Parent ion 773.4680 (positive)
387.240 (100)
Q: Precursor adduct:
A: [2M+H]+
Q: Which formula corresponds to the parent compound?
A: C21H30N4O3
Q: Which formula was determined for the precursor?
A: C42H61N8O6+
Q: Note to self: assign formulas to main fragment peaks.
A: 387.240 C21H31N4O3+
Q: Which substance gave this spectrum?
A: N-(3-tert-butyl-1,2-oxazol-5-yl)-2-[methyl({[(2,4,6-trimethylphenyl)carbamoyl]methyl})amino]acetamide
Q: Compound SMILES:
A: CC(C)(C)c1cc(NC(=O)CN(C)CC(=O)Nc2c(C)cc(C)cc2C)on1
Q: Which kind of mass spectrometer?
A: Bruker timsTOF Pro 2
Q: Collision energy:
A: 20 eV
Q: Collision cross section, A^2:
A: 279.3
